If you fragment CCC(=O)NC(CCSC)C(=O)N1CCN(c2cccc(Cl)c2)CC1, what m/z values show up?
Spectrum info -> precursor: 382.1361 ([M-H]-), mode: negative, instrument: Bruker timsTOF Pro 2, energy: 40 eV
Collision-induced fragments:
82.0307 (5),
107.0365 (3),
125.0706 (20),
126.0104 (49),
126.0151 (8),
143.0746 (3),
152.0267 (9),
166.0425 (6),
169.0535 (24),
173.0730 (8),
181.0991 (8),
186.0612 (3),
195.0689 (100),
225.0800 (15),
229.1015 (12),
252.0938 (4)
